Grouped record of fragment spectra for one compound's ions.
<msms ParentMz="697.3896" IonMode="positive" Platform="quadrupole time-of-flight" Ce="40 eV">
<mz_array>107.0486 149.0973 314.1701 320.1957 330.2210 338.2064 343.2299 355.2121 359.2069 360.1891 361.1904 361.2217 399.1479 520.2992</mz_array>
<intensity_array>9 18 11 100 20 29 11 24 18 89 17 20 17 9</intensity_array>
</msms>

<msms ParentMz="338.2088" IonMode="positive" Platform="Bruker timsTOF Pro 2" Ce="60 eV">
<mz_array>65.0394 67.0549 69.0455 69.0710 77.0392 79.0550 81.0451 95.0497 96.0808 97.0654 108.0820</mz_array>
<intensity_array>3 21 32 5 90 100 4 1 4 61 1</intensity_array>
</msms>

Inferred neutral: 337.2002 from 697.3896 as [2M+Na]+; 337.2015 from 338.2088 as [M+H]+
{"formula": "C17H27N3O4", "fragments": "from the [2M+Na]+ precursor, 360.1891 C17H27N3NaO4+; 320.1957 C17H26N3O3+; 107.0486 C7H7O+", "smiles": "COCC1(C(=O)NC2CC(Cn3cccn3)CC2O)CCOCC1"}
